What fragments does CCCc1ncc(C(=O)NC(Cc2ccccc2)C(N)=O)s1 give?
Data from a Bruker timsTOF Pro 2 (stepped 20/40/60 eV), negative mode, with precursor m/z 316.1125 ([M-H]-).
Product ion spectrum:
98.0123 : 55 | 126.0376 : 4 | 161.0710 : 4 | 169.0427 : 2 | 189.0671 : 100 | 225.0574 : 3 | 316.1135 : 28
CCS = 180.0
